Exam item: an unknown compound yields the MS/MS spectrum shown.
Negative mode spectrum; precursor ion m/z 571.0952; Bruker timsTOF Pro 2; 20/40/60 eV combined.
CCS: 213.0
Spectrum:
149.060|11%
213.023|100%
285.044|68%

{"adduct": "[2M-H]-", "formula": "C12H14O6S", "smiles": "O=C(O)CCS(=O)(=O)c1ccc2c(c1)OCCCO2"}
